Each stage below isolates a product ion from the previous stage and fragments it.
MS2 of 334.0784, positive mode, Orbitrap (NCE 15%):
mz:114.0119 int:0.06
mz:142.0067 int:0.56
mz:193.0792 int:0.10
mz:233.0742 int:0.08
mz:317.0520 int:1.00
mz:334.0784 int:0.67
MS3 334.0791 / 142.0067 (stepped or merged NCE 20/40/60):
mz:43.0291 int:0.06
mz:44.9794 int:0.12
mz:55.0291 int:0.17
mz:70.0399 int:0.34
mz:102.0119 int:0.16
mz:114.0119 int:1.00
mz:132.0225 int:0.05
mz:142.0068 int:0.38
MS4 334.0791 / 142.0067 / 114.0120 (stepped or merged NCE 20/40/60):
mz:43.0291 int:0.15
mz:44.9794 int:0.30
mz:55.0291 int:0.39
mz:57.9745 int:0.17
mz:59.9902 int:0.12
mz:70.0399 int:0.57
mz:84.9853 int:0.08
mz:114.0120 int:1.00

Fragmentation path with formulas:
C14H16N5OS2+, minus C10H12N2S gives C4H4N3OS+, minus CO gives C3H4N3S+
- Give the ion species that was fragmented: [M+H]+
- Composition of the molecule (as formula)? C14H15N5OS2
- 2D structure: CC1CCc2c(sc(NC(=O)CSc3ncn[nH]3)c2C#N)C1
